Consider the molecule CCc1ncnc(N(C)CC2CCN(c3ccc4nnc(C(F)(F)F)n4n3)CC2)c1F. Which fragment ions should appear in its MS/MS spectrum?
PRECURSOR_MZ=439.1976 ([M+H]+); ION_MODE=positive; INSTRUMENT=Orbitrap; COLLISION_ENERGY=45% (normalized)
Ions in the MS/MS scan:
(69.070 4)  (156.093 4)  (216.049 11)  (230.065 6)  (256.081 2)  (264.106 12)  (284.112 100)  (369.195 3)  (419.192 4)  (439.198 7)
